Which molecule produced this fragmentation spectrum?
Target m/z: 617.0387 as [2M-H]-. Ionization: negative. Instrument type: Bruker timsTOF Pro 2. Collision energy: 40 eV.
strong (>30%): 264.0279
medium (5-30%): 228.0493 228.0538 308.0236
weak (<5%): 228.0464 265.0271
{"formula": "C14H12ClNO3S", "smiles": "O=C(CCc1cccs1)Nc1ccc(Cl)c(C(=O)O)c1"}
